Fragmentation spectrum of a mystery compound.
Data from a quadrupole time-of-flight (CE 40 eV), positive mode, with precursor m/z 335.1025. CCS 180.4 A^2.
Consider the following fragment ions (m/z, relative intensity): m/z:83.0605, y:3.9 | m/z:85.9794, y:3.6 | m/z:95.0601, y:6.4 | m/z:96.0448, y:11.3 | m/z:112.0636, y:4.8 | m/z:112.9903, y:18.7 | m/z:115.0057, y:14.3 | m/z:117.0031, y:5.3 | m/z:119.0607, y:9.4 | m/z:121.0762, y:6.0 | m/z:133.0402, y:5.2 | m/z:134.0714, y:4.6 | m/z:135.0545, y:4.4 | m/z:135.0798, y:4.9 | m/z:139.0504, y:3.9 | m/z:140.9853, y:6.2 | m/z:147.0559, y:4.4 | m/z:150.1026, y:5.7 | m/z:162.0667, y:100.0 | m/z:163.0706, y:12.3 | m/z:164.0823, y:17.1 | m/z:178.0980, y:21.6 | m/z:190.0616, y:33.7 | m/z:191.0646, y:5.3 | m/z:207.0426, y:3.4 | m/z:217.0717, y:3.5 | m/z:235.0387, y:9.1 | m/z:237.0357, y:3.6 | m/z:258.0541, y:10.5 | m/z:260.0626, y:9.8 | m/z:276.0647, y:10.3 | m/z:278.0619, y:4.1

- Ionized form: [M+H]+
- Molecular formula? C14H15ClN6O2
- Report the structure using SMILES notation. CN1C(=O)CC(NC(=O)c2ncncc2Cl)C1c1ccnn1C
